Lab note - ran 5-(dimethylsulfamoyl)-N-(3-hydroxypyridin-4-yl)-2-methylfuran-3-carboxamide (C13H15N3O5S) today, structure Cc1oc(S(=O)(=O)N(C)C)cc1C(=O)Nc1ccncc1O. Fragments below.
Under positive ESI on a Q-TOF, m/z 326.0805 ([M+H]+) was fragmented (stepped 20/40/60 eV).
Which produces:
82.066 219 C5H8N+
96.081 177
109.029 39 C6H5O2+
109.053 24
111.056 911 C5H7N2O+
112.040 57
124.077 227
171.056 42 C10H7N2O+
172.064 49
216.033 430 C8H10NO4S+
308.070 55 C13H14N3O4S+
326.082 999 C13H16N3O5S+
